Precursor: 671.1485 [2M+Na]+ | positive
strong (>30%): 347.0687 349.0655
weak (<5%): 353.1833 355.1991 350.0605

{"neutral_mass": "324.0789", "formula": "C14H14ClFN4O2", "instrument": "Bruker timsTOF Pro 2", "collision_energy": "20/40/60 eV combined", "ccs": "250.3"}
